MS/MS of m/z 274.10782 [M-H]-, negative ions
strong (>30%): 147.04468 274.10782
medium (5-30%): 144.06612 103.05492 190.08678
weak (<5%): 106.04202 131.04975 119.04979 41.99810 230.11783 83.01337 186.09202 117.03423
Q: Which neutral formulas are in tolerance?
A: C9H18N5O3P (+1.3 ppm), C15H17NO4 (-2.4 ppm), C8H17N7O2S (-4.9 ppm); 10 CHNOPSFCl formulas within 5 ppm
Q: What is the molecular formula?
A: C15H17NO4
Q: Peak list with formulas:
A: 190.08678 C11H12NO2-, 144.06612 C6H10NO3-, 103.05492 C8H7-
Q: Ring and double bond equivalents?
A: 8
Q: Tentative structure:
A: c1cccc2c1C(C(=O)N1CCOC(CC(=O)O)C1)C2
Q: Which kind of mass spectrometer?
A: Orbitrap ID-X
Q: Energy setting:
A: merged NCE 20/30/60
